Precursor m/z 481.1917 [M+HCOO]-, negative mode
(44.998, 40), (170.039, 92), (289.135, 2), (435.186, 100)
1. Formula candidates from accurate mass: C24H28N4O2S (+0.5 ppm), C18H31Cl2FN6O (+3.3 ppm), C23H33ClN2O2S (-3.7 ppm), C26H29ClN2O2 (+4.0 ppm); 86 CHNOPSFCl formulas within 5 ppm
2. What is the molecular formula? C24H28N4O2S
3. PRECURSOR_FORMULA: C25H29N4O4S-
4. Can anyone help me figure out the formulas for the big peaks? 435.186 C24H27N4O2S-, 170.039 C6H8N3OS-
5. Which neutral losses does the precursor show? CH2O2 (formic acid from the adduct) to 435.186
6. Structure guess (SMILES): CC(C)c1ccc(C(=O)NC(Cc2ccccc2)c2nnc(N3CCSCC3)o2)cc1
7. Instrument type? Orbitrap ID-X
8. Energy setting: NCE 15%
